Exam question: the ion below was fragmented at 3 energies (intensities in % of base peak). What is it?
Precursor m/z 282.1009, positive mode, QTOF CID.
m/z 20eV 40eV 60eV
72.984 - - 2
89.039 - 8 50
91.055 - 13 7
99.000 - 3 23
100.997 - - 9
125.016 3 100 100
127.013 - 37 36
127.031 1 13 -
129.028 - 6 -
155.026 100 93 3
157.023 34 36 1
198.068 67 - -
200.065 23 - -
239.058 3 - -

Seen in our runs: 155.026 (C8H8ClO+) tops the low-energy scan, 125.016 (C7H6Cl+) tops the high-energy scan.
What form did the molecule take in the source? [M+H]+
Major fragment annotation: 198.068 C10H13ClNO+, 155.026 C8H8ClO+, 127.031 C7H8Cl+, 125.016 C7H6Cl+, 99.000 C5H4Cl+, 91.055 C7H7+, 89.039 C7H5+
Molecular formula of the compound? C13H16ClN3O2
Structure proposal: c1(C)nnc(CN(C)Cc2cc(Cl)ccc2OC)o1
